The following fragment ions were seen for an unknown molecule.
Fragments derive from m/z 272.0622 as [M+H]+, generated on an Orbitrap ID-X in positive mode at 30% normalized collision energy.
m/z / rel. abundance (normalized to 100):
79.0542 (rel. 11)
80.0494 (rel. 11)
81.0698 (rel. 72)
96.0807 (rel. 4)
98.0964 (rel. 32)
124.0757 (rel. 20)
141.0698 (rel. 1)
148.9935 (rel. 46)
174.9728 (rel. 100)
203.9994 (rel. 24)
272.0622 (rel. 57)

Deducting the [M+H]+ adduct from the precursor gives 272.0622 - 1.0073 = 271.0549 Da.
We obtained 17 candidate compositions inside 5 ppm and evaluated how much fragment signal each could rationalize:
C8H17NO5S2 +0.4 ppm, 72%
C11H14ClN3OS +1.2 ppm, 100%
C10H14N3O2PS +1.8 ppm, 100%
C7H15FN3O3PS -2.4 ppm, 100%
Product-ion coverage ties C11H14ClN3OS with C10H14N3O2PS; formula assigned as C11H14ClN3OS (+1.2 ppm, RDBE 6).
Top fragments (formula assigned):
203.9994 C6H7ClN3OS+, loss of C5H8
174.9728 C5H4ClN2OS+, loss of C6H11N
148.9935 C4H6ClN2S+, loss of C7H9NO
98.0964 C6H12N+, loss of C5H3ClN2OS
81.0698 C6H9+, loss of C5H6ClN3OS
Likely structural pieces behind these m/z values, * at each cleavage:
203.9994 *CN(*)C(=O)Nc1snc(C)c1Cl
174.9728 *C(=O)Nc1snc(C)c1Cl
148.9935 *Nc1snc(C)c1Cl
98.0964 *N1CC2CCCC21
Identified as N-(4-chloro-3-methyl-1,2-thiazol-5-yl)-6-azabicyclo[3.2.0]heptane-6-carboxamide (C11H14ClN3OS); SMILES: Cc1nsc(NC(=O)N2CC3CCCC32)c1Cl
